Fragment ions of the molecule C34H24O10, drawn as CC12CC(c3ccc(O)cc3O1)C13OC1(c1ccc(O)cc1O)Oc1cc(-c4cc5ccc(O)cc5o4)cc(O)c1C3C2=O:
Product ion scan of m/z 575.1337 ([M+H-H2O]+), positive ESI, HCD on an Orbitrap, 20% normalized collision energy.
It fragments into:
137.023 100, 161.059 8, 439.084 4, 465.096 62
